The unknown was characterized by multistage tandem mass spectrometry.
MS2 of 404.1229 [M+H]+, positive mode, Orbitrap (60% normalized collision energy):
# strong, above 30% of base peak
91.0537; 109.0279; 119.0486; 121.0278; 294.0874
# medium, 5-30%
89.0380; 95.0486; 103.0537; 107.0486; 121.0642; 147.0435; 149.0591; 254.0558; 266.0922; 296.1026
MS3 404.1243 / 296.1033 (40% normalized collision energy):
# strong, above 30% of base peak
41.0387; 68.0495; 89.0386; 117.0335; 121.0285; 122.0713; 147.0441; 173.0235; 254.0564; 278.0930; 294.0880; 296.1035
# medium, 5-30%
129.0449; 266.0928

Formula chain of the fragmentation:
C22H18N3O5+, minus C6H4O2 gives C16H14N3O3+
1. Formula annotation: C22H17N3O5
2. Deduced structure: O=C(Nc1cnn(CC2COc3ccccc3O2)c1)c1cc(=O)c2ccccc2o1
